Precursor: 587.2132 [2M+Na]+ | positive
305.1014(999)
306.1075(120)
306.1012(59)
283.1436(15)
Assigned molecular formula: C15H14N4O2. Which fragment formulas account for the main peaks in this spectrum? 305.1014 C15H14N4NaO2+. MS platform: Bruker timsTOF Pro 2. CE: 20/40/60 eV combined. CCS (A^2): 282.0.
